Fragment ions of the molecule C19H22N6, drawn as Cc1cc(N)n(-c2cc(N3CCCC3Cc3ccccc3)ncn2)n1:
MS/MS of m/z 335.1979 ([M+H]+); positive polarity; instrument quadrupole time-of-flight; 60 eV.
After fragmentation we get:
mzs <- c(91.0554, 107.0489, 135.0765, 148.0768, 161.0830, 163.0986, 173.0792, 174.0790, 189.1016, 198.0784, 201.1148, 202.1098, 215.1051)
intensities <- c(21, 26, 42, 39, 19, 24, 19, 33, 45, 25, 45, 100, 45)
ion <- c("C7H7+", "C5H5N3+", NA, NA, "C8H9N4+", NA, NA, "C8H8N5+", "C9H11N5+", "C10H8N5+", NA, "C10H12N5+", "C10H11N6+")
